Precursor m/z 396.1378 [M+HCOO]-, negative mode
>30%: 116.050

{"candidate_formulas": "C9H21ClF3N7O2 (-0.4 ppm), C17H19F2N3O3 (+0.4 ppm), C22H22ClNO (+1.7 ppm), C9H23F2N5O5S (+2.3 ppm); 33 CHNOPSFCl formulas within 5 ppm", "formula": "C17H19F2N3O3", "precursor_ion": "C18H20F2N3O5-", "instrument": "Orbitrap ID-X", "collision_energy": "60% (normalized)"}
